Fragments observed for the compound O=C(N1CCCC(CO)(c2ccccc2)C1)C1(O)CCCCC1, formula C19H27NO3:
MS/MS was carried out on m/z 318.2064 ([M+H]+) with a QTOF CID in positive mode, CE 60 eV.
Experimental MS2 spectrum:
68.0500[2](C4H6N+)  77.0389[8](C6H5+)  79.0547[34](C6H7+)
80.0501[3](C5H6N+)  81.0703[53](C6H9+)  82.0678[12]
91.0546[100](C7H7+)  99.0811[4](C6H11O+)  105.0704[3](C8H9+)
109.0653[4](C7H9O+)  115.0543[5](C9H7+)  117.0700[4](C9H9+)
127.0544[2](C10H7+)  128.0623[8](C10H8+)  129.0700[16](C10H9+)
142.0779[3](C11H10+)  174.1281[4](C12H16N+)  186.0919[4](C12H12NO+)
Ion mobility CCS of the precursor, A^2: 175.2
